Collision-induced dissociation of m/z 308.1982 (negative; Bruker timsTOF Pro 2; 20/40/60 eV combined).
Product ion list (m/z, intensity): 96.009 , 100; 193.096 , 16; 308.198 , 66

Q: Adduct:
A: [M-H]-
Q: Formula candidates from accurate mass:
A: C16H27N3O3 (+0.8 ppm), C14H29F2N3S (+1.5 ppm), C9H24FN9O2 (+5.7 ppm), C16H30ClF2N (+6.4 ppm); 14 CHNOPSFCl formulas within 10 ppm
Q: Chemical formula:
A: C16H27N3O3
Q: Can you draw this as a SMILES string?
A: CCC(CC)c1cc(CNC(=O)N2CCOCC2CC)on1
